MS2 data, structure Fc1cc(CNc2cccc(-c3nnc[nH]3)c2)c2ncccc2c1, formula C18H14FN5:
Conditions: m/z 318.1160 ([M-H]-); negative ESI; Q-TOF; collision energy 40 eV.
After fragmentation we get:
Major, >30% at m/z 158.0598.
Moderate, 5-30% at m/z 131.0493 171.0676.
Minor, <5% at m/z 103.0431.
Collision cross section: 178.6
